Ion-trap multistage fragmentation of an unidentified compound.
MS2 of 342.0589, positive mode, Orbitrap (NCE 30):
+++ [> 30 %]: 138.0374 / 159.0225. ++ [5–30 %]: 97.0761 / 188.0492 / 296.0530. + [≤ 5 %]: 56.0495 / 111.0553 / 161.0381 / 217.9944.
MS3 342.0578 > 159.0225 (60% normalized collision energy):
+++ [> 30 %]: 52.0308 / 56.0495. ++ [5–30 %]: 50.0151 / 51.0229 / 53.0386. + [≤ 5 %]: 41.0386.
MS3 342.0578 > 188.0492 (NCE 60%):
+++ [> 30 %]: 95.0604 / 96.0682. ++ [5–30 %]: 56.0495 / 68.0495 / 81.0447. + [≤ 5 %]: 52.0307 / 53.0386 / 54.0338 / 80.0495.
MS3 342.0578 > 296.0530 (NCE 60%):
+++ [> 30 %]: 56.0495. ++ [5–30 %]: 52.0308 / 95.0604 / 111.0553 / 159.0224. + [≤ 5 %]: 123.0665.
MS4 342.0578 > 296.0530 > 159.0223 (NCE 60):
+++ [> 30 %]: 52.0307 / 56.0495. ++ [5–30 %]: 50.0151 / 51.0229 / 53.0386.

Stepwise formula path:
C13H16N3O4S2+ -(C8H9NO2S)-> C5H7N2O2S+
C13H16N3O4S2+ -(C7H6O2S)-> C6H10N3O2S+
C13H16N3O4S2+ -(CH2O2)-> C12H14N3O2S2+ -(C7H7NS)-> C5H7N2O2S+
What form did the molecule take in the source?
[M+H]+
Chemical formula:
C13H15N3O4S2
SMILES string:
Cc1c(S(=O)(=O)N2CCc3sccc3C2C(=O)O)cnn1C
